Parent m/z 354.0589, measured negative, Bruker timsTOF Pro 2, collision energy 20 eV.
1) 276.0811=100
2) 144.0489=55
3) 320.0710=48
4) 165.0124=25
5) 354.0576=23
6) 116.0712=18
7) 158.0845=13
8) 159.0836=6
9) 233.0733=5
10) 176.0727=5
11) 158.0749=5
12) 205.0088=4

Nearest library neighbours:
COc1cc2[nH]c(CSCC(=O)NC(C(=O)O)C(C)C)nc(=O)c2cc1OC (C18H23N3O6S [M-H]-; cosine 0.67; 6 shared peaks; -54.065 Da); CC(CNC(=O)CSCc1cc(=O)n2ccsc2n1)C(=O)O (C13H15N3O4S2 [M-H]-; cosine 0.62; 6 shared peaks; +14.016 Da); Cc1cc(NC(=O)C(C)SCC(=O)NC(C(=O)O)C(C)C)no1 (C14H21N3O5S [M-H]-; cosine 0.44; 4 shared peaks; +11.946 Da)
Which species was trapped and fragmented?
[M-H]-
Neutral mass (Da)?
355.0660
Formulas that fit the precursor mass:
C14H17N3O4S2 (+0.4 ppm), C15H16ClFN3O2P (+2.6 ppm), C10H17ClF3NO7 (+4.5 ppm), C12H14N5O6P (-5.6 ppm); 115 CHNOPSFCl formulas within 10 ppm
What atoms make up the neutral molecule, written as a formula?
C14H17N3O4S2
Putative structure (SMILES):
CC(C)C(NC(=O)CSCc1cc(=O)n2ccsc2n1)C(=O)O
